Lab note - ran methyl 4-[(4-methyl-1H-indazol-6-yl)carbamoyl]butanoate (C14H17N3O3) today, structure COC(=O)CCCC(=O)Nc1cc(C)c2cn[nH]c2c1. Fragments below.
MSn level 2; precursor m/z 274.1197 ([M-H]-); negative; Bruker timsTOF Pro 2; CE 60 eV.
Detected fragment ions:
TALL (above 30% of base peak) at m/z 145.064, 146.072.
MEDIUM (5-30%) at m/z 172.051, 105.046, 118.065, 130.053, 157.077, 118.052, 117.046.
SHORT (below 5%) at m/z 129.045, 156.055, 130.040, 144.055.
Collision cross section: 164.0
